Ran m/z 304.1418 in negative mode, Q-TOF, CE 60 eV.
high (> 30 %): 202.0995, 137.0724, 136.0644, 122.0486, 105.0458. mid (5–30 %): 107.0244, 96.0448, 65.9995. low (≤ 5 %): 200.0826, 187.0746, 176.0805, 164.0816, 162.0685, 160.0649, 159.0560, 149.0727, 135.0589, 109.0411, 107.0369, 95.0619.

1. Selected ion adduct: [M-H]-
2. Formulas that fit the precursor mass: C14H19N5O3 (+0.9 ppm), C10H23F3N3O2P (+3.5 ppm), C8H21F2N5O5 (-6.6 ppm), C14H19F4N3 (-8.0 ppm), C14H24FNO3S (+9.8 ppm); 18 CHNOPSFCl formulas within 10 ppm
3. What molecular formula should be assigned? C14H19N5O3
4. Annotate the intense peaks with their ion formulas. 202.0995 C11H12N3O-, 137.0724 C7H9N2O-, 105.0458 C6H5N2-, 96.0448 C5H6NO-, 65.9995 C3NO-
5. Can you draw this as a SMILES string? CCc1cc(O)nc(CN2CC(O)CC2c2nc(C)no2)n1
